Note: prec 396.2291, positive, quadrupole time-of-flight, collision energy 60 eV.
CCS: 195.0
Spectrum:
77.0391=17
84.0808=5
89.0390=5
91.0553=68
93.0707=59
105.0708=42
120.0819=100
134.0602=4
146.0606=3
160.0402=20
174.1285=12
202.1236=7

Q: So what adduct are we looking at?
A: [M+H]+
Q: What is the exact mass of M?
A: 395.2209
Q: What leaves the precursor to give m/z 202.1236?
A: C10H14N2O2
Q: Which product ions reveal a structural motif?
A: 91.0553 = benzyl/tropylium, 84.0808 = tetrahydropyridinium (piperidine type), 77.0391 = phenyl
Q: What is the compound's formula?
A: C23H29N3O3
Q: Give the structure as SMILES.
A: c1(C(=O)N2CCCCC2)ccc(CNC(=O)NCc2ccccc2COC)cc1
Q: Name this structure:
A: 3-{[2-(methoxymethyl)phenyl]methyl}-1-{[4-(piperidine-1-carbonyl)phenyl]methyl}urea
